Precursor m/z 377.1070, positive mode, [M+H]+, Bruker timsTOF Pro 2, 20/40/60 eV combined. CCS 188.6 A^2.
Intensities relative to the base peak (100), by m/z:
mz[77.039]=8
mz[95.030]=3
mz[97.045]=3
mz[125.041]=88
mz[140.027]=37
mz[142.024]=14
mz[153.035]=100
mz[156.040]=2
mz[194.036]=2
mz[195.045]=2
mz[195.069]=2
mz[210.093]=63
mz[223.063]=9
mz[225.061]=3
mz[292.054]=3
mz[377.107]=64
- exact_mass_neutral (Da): 376.0990
- Which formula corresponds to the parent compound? C19H18ClFN2O3
- Functional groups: carboxylic acid; lactam; tertiary amine; benzene ring; aryl fluoride; aryl chloride
- Give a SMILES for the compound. CN(Cc1ccc(C(=O)O)cc1F)C1CCN(c2ccccc2Cl)C1=O
